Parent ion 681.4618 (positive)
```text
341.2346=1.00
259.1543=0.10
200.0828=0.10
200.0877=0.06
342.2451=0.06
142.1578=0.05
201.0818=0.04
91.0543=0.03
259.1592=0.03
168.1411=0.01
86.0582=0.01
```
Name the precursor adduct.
[2M+H]+
Exact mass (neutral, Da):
340.2263
Q: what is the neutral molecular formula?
C20H28N4O
Label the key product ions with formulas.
341.2346 C20H29N4O+, 259.1543 C14H19N4O+, 200.0828 C11H10N3O+, 142.1578 C9H20N+
Hydrogen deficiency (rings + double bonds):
9
Can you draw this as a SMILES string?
CCCN(C(=O)Nc1cnn(Cc2ccccc2)c1)C1CCCCC1
What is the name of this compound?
3-(1-benzyl-1H-pyrazol-4-yl)-1-cyclohexyl-1-propylurea
MS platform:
Bruker timsTOF Pro 2
Energy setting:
40 eV
Collision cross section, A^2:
276.3
